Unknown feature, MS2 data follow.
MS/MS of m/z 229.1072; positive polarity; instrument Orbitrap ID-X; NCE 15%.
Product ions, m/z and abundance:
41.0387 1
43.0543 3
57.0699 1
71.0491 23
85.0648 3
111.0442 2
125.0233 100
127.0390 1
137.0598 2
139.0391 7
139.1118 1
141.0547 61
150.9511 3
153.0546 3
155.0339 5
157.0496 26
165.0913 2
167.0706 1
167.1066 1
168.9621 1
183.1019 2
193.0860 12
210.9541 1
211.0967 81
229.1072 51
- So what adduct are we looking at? [M+H]+
- Neutral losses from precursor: H2O (water) to 211.0967
- Formula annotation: C11H16O5
- What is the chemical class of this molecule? Pyranones and derivatives
- Proposed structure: O=c1cc(OC)cc(C(O)C(O)CCC)o1
- What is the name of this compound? (1'S,2'R)-LL-P880gamma
